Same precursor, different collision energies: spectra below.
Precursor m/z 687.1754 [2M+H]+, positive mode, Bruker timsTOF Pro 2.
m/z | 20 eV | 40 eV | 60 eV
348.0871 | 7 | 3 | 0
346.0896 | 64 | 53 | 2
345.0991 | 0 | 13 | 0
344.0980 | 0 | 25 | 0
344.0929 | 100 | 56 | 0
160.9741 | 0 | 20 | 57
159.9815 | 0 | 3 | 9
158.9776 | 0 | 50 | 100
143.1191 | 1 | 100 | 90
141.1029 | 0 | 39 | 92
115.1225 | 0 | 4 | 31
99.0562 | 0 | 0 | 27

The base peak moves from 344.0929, C15H20Cl2N3O2+, at the lowest energy to 158.9776, C7H5Cl2+, at the highest.
{"fragments": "344.0929 C15H20Cl2N3O2+, 158.9776 C7H5Cl2+, 143.1191 C7H15N2O+, 141.1029 C7H13N2O+, 115.1225 C6H15N2+, 99.0562 C4H7N2O+", "formula": "C15H19Cl2N3O2", "smiles": "CC(C)N1CCN(C(=O)NCc2ccc(Cl)c(Cl)c2)CC1=O"}
